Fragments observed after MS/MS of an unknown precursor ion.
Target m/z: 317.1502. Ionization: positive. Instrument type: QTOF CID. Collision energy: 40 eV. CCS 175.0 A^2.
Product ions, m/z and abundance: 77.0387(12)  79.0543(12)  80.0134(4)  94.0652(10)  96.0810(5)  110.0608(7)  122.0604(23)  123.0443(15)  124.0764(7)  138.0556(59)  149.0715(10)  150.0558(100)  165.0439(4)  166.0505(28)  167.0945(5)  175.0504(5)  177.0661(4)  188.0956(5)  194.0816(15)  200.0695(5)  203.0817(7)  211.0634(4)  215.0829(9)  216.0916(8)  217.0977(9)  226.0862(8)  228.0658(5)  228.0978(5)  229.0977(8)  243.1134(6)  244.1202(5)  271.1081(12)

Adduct [M+H]+ -> M = 317.1502 - 1.0073 = 316.1429 Da
Tolerance 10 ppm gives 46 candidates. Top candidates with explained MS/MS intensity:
C10H20N8O2S -0.2 ppm, 96%
C17H20N2O4 +1.9 ppm, 98%
C11H21N6O3P +5.2 ppm, 96%
C10H17FN8O3 +6.8 ppm, 98%
Fragment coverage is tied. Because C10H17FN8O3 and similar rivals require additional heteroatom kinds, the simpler C17H20N2O4 is chosen (+1.9 ppm; RDBE 9).
Peak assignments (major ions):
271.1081 C15H15N2O3+, loss of ethanol (C2H6O)
194.0816 C10H12NO3+, loss of C7H9NO
166.0505 C8H8NO3+, loss of C9H13NO
150.0558 C8H8NO2+, loss of C9H13NO2
138.0556 C7H8NO2+, loss of C10H13NO2
123.0443 C7H7O2+, loss of C10H14N2O2
122.0604 C7H8NO+, loss of C10H13NO3
79.0543 C6H7+, loss of C11H14N2O4
77.0387 C6H5+, loss of C11H16N2O4; phenyl
The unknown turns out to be N-(2-ethoxy-5-methoxyphenyl)-4,5,6,7-tetrahydro-1,2-benzoxazole-3-carboxamide; its formula is C17H20N2O4 and its SMILES is CCOc1ccc(OC)cc1NC(=O)c1noc2c1CCCC2.
